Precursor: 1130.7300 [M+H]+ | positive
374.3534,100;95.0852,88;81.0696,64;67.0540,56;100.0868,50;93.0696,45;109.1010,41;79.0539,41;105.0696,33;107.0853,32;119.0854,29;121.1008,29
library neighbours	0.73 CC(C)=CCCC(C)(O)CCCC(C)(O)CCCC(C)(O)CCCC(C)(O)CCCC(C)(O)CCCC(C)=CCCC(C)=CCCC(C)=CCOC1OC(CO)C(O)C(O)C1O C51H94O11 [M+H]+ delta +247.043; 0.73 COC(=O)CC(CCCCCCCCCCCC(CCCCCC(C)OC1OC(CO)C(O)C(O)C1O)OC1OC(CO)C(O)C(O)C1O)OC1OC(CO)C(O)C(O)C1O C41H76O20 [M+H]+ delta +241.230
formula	C58H103N3O18
class	Macrolides and analogues
np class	Polyketides; Macrolides
groups	carboxylic acid, ester, lactone, alcohol, guanidine
smiles	CN=C(N)NCCCCCC=C(C)CC(C)C1OC(=O)C(C)C(O)C=CC(C)C(O)CC(O)C(C)C(O)CCC(C)C(O)CC2(O)OC(CC(OC(=O)CC(=O)O)CC(O)CC(O)C(C)C(O)C(C)=CCCC1C)CC(O)C2O
name	Guanidylfungin A
reported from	Streptomyces hygroscopicus
instrument	Orbitrap ID-X
collision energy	NCE 60%
